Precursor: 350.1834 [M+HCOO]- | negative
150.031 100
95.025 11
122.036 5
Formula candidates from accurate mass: C15H23N5O2 (+0.1 ppm), C15H31NOS2 (+1.6 ppm), C10H23F4N5O (+4.3 ppm), C14H27NO6 (+4.5 ppm); 10 CHNOPSFCl formulas within 10 ppm. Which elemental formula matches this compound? C15H23N5O2. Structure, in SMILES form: C(=O)(NCc1nccc(OC)n1)N1CCC2(CCN(C)C2)C1. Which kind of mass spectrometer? Bruker timsTOF Pro 2. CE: 40 eV. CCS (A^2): 182.6.
